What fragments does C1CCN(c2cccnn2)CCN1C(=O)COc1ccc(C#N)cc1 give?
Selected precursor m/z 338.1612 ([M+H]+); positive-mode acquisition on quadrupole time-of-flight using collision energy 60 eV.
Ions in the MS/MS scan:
mz:
81.0451 96.0564 99.0684 102.0344 104.0502 107.0608 108.0564 120.0567 122.0720 132.0500 134.0718 136.0882
Intensity:
0.27 0.31 0.28 0.61 0.20 0.18 1.00 0.38 0.78 0.29 0.67 0.54
CCS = 169.8
